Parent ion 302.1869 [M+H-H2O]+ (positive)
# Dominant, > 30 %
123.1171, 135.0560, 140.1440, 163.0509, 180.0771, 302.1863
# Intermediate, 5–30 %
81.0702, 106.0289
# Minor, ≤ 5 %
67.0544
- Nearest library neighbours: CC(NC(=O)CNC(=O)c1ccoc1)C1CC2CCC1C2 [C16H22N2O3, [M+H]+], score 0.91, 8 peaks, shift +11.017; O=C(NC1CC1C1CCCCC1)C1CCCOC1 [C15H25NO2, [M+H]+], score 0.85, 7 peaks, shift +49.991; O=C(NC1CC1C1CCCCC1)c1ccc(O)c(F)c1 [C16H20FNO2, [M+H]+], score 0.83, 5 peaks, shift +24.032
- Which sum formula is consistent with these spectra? C17H25N3O3
- Can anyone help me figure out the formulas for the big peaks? 180.0771 C8H10N3O2+, 163.0509 C8H7N2O2+, 140.1440 C9H18N+
- SMILES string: CC(O)(CNC(=O)CNC(=O)c1cccnc1)C1CCCCC1
- Which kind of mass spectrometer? Bruker timsTOF Pro 2
- CE: 20 eV
- Collision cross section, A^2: 177.5
